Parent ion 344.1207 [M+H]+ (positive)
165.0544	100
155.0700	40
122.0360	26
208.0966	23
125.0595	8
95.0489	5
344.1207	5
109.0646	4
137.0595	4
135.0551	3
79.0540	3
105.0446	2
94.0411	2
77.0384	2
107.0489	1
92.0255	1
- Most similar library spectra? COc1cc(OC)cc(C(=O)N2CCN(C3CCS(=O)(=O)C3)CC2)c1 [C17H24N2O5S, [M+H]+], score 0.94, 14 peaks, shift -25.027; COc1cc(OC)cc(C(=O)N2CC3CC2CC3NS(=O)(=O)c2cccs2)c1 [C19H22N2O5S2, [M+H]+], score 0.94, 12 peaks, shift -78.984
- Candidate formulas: C10H17ClF3N7O (-0.3 ppm), C13H18F5N3S (-2.1 ppm), C15H16F3N3O3 (-2.8 ppm), C10H22FN5O3S2 (-4.0 ppm); 38 CHNOPSFCl formulas within 5 ppm
- Suggest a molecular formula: C15H16F3N3O3
- Fragment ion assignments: 208.0966 C11H14NO3+; 165.0544 C9H9O3+; 125.0595 C7H9O2+; 109.0646 C7H9O+; 95.0489 C6H7O+
- Double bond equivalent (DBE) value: 8
- Identify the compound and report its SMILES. c1(OC)cc(OC)cc(C(=O)NCCn2ccc(C(F)(F)F)n2)c1
- Instrument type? Orbitrap ID-X
- Energy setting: stepped or merged NCE 20/30/60
